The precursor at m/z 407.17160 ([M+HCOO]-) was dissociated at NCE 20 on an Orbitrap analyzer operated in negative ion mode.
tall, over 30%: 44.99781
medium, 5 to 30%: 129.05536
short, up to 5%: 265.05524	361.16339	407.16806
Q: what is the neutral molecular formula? C20H26O6
Major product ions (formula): 129.05536 C6H9O3-, 44.99781 CHO2-
Superclass/class: Lipids and lipid-like molecules > Prenol lipids > Terpene lactones
Anyone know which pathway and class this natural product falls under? Terpenoids / Diterpenoids
Deduced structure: CC1CC(O)C2(CO)C(CO)=CCCC2C12CC(c1ccoc1)OC2=O
